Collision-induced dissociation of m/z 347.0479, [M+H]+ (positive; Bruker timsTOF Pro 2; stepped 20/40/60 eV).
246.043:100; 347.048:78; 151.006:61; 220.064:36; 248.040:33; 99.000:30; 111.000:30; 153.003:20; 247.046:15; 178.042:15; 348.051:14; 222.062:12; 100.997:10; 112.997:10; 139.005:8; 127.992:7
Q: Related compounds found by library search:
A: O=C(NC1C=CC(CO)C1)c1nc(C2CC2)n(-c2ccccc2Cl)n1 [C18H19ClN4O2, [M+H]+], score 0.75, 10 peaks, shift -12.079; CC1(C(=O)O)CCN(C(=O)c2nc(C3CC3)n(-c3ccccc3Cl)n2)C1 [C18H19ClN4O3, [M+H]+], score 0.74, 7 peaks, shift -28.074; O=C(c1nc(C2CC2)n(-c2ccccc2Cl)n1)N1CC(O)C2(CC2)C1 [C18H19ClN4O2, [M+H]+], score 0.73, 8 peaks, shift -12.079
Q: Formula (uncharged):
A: C14H11ClN6OS
Q: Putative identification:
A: 1-(2-chlorophenyl)-5-cyclopropyl-N-(1,3,4-thiadiazol-2-yl)-1H-1,2,4-triazole-3-carboxamide
Q: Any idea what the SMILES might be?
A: O=C(Nc1nncs1)c1nc(C2CC2)n(-c2ccccc2Cl)n1
